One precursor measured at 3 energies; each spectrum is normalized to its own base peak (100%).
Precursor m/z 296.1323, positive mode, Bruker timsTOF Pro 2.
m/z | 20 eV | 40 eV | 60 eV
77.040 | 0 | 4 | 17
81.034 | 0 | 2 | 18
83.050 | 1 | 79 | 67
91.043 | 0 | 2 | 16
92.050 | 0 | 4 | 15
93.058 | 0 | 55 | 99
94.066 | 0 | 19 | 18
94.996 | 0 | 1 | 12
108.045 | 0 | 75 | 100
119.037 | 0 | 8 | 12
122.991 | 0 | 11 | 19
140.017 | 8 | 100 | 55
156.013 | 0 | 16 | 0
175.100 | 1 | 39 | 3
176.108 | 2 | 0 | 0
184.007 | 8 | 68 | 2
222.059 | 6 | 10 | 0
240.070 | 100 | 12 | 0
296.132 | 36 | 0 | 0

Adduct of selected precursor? [M+H]+
Fragment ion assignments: 240.070 C11H14NO3S+; 184.007 C7H6NO3S+; 175.100 C11H13NO+; 156.013 C6H6NO2S+; 140.017 C6H6NOS+; 122.991 C6H3OS+; 119.037 C7H5NO+; 94.996 C5H3S+
Which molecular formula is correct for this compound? C15H21NO3S
Assigned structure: CC1CC1C(=O)Nc1ccc(S(=O)(=O)C(C)(C)C)cc1
